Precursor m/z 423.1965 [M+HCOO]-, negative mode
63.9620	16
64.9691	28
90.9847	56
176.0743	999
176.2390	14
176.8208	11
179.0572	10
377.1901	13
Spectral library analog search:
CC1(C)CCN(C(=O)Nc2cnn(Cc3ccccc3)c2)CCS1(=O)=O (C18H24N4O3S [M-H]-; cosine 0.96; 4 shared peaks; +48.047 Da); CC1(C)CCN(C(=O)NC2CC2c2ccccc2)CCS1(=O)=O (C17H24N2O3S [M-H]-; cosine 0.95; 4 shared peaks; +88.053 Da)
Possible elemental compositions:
C20H30N2O3S (+1.5 ppm), C15H25F3N6O2 (-2.1 ppm), C10H28F2N8O3S (+2.6 ppm); 60 CHNOPSFCl formulas within 10 ppm
Top-ranked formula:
C20H30N2O3S
Annotate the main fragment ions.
176.0743 C7H14NO2S-, 90.9847 C2H3O2S-
Structure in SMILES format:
C1CC(CNC(=O)N2CCC(C)(C)S(=O)(=O)CC2)C(c2ccccc2)C1
Instrument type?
Bruker timsTOF Pro 2
Energy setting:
40 eV
CCS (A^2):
211.9
